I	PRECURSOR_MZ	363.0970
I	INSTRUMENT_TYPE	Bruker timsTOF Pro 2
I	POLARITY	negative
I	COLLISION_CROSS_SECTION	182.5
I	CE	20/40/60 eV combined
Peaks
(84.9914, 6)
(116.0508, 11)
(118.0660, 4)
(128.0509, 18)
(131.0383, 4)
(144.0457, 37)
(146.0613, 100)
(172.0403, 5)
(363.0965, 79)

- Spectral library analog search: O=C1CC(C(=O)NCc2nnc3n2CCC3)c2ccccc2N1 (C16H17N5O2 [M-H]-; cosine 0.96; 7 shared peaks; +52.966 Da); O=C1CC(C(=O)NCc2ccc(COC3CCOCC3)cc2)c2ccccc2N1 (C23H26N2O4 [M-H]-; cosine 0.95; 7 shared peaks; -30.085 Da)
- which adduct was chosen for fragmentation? [M-H]-
- Calculate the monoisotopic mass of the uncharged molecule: 364.1035
- Suggest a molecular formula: C18H15F3N2O3
- Groups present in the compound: amide, lactam, benzene ring, trifluoromethyl
- Structure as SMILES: O=C1CC(C(=O)NCc2ccc(OC(F)(F)F)cc2)c2ccccc2N1
